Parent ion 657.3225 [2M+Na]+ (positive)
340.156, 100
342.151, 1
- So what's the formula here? C15H27NO4S
- Can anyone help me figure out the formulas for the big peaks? 340.156 C15H27NNaO4S+
- MS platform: Bruker timsTOF Pro 2
- Collision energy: 40 eV
- Collision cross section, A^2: 250.6
